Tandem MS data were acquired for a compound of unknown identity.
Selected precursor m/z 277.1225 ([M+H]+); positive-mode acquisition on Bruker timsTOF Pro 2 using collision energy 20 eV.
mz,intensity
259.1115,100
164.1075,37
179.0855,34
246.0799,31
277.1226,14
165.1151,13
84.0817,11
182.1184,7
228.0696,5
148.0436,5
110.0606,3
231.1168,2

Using [M+H]+, the arithmetic 277.1225 - 1.0073 gives 276.1152 Da for M.
Taking C11H20N2O4S from the 25 candidates at 10 ppm (+3.1 ppm error, RDBE 3).
Explaining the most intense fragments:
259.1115 C11H19N2O3S+, loss of water (H2O)
246.0799 C10H16NO4S+, loss of methylamine (CH5N)
182.1184 C10H16NO2+, loss of CH5NO2S
179.0855 C6H15N2O2S+, loss of C5H6O2
165.1151 C10H15NO+, loss of CH6NO3S
164.1075 C10H14NO+, loss of CH7NO3S
84.0817 C5H10N+, loss of C6H11NO4S; tetrahydropyridinium (piperidine type)
Fragment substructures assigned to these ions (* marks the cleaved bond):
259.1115 *C1(C(=O)N2CCCC(S(=O)(=O)NC)C2)CCC1
246.0799 *S(=O)(=O)C1CCCN(C(=O)C2(O)CCC2)C1
182.1184 *C1CCCN(C(=O)C2(O)CCC2)C1
179.0855 *N1CCCC(S(=O)(=O)NC)C1
All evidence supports C11H20N2O4S with the connectivity CNS(=O)(=O)C1CCCN(C(=O)C2(O)CCC2)C1.
